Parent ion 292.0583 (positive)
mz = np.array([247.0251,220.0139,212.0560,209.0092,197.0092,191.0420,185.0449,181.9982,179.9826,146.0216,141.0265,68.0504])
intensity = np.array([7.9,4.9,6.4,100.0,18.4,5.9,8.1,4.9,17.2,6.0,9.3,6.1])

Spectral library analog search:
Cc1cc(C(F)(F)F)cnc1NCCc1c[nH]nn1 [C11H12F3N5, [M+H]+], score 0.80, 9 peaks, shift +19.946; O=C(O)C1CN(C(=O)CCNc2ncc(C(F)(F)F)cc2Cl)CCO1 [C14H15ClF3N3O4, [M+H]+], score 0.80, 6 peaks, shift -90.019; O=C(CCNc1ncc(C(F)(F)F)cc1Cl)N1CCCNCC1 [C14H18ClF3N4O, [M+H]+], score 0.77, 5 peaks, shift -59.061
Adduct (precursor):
[M+H]+
Formula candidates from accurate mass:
C7H10ClF4N5O (+0.1 ppm), C11H18NO2PS2 (-2.2 ppm), C10H9ClF3N5 (+4.0 ppm), C10H11F2N3O3S (+7.2 ppm), C21H6FN (+8.9 ppm); 52 CHNOPSFCl formulas within 10 ppm
Molecular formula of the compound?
C10H9ClF3N5
What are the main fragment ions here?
209.0092 C7H5ClF3N2+, 197.0092 C6H5ClF3N2+, 179.9826 C6H2ClF3N+, 146.0216 C6H3F3N+, 141.0265 C6H3F2N2+
SMILES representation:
FC(F)(F)c1cnc(NCCc2c[nH]nn2)c(Cl)c1
Which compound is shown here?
3-chloro-N-[2-(1H-1,2,3-triazol-4-yl)ethyl]-5-(trifluoromethyl)pyridin-2-amine
Instrument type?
Bruker timsTOF Pro 2
CE:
40 eV
CCS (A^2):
158.2
